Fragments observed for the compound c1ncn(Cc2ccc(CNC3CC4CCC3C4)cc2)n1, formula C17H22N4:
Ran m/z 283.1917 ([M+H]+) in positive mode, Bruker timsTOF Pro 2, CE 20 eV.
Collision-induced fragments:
peak_mz | intensity (%) | ion
95.0856 | 17 | C7H11+
110.0964 | 3 | C7H12N+
118.0653 | 6 | C8H8N+
120.0813 | 9 | C8H10N+
172.0873 | 76 | C10H10N3+
189.1139 | 19 | C10H13N4+
214.1592 | 9 | C15H20N+
283.1918 | 100 | C17H23N4+
CCS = 177.6
